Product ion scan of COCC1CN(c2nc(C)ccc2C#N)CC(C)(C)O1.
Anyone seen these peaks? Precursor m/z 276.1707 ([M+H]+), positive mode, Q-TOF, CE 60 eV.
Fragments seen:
90.0341 96 C6H4N+
92.0496 39 C6H6N+
117.0448 100 C7H5N2+
119.0606 44 C7H7N2+
146.0733 43 C8H8N3+
158.0746 30
172.0870 32 C10H10N3+
184.0879 24 C11H10N3+
Collision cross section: 161.5
